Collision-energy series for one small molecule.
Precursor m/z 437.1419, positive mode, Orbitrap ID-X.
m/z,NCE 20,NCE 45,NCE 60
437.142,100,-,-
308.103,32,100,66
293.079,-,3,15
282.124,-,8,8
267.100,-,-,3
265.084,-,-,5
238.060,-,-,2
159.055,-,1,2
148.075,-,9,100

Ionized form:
[M+H]+
Main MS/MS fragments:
308.103 C17H14N3O3+, 293.079 C16H11N3O3+
Which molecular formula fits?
C23H18F2N4O3
Output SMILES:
COc1ccc(-n2c(C)nc3ccc(NC(=O)Nc4cc(F)ccc4F)cc3c2=O)cc1
